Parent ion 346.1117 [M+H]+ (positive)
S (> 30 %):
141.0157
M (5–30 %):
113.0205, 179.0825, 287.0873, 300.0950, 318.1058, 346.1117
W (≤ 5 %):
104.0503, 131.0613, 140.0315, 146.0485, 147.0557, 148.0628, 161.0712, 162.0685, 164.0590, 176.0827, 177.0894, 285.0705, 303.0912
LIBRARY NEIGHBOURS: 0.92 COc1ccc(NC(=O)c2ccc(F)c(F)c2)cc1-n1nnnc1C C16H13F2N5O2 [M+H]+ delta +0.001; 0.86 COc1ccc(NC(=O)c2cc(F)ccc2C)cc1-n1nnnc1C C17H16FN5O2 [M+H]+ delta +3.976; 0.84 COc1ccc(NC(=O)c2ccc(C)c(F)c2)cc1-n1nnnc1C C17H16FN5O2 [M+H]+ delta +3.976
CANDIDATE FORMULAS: C16H13F2N5O2 (+2.0 ppm), C10H24ClN5O2S2 (-4.6 ppm), C15H15N5O5 (-8.4 ppm); 76 CHNOPSFCl formulas within 10 ppm
FORMULA: C16H13F2N5O2
FRAGMENTS: 141.0157 C7H3F2O+, 113.0205 C6H3F2+
NAME: 2,4-difluoro-N-[4-methoxy-3-(5-methyl-1H-1,2,3,4-tetrazol-1-yl)phenyl]benzamide
SMILES: COc1ccc(NC(=O)c2ccc(F)cc2F)cc1-n1nnnc1C
INSTRUMENT: Bruker timsTOF Pro 2
COLLISION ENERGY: 20/40/60 eV combined
CCS: 183.9
